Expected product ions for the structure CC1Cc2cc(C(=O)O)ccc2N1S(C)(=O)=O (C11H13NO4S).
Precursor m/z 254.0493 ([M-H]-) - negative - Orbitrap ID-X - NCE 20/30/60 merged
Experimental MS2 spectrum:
63.9620 (31, O2S-), 78.9855 (45, CH3O2S-), 116.0502 (100, C8H6N-), 130.0658 (10, C9H8N-), 132.0451 (27, C8H6NO-), 147.0686 (23, C9H9NO-), 160.0400 (56, C9H6NO2-), 175.0634 (94, C10H9NO2-), 180.0121 (6, C8H6NO2S-), 195.0354 (14, C9H9NO2S-), 210.0587 (80, C10H12NO2S-), 254.0484 (99, C11H12NO4S-)
